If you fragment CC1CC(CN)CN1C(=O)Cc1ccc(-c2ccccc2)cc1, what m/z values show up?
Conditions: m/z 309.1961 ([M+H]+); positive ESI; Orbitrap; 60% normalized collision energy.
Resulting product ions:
m/z 44.0493:3 [C2H6N+] 55.0540:11 [C4H7+] 56.0492:9 [C3H6N+] 69.0695:5 [C5H9+] 70.0647:2 [C4H8N+] 81.0695:7 [C6H9+] 98.0960:41 [C6H12N+] 115.1225:8 [C6H15N2+] 152.0616:7 [C12H8+] 165.0696:7 [C13H9+] 166.0773:2 [C13H10+] 167.0851:100 [C13H11+].
